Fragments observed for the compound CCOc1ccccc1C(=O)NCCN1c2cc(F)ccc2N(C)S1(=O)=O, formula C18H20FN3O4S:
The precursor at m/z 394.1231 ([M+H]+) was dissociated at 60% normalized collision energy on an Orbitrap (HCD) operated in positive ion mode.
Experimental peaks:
55.0176 6 C3H3O+
65.0383 4 C5H5+
91.0539 8 C7H7+
93.0695 19 C7H9+
95.0488 3 C6H7O+
103.0539 12 C8H7+
121.0282 70 C7H5O2+
121.0645 100 C8H9O+
131.0489 22 C9H7O+
145.0759 2 C9H9N2+
149.0596 15 C9H9O2+
151.0665 3 C8H8FN2+
164.0739 2
165.0823 9 C9H10FN2+
